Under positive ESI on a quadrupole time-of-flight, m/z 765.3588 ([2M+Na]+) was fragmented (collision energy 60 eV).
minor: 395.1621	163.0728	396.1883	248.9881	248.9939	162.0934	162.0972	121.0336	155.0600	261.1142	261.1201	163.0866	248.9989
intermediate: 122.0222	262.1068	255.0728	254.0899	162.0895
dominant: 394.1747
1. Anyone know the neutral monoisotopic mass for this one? 371.1845
2. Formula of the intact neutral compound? C20H25N3O4
3. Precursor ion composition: C40H50N6NaO8+
4. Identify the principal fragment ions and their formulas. 394.1747 C20H25N3NaO4+, 254.0899 C12H13N3NaO2+, 162.0895 C8H13NNaO+, 122.0222 C4H5NNaO2+
5. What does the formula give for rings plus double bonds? 10
6. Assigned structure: Cc1ccc(-c2noc(CCC(=O)NC3CCCCCC3C(=O)O)n2)cc1
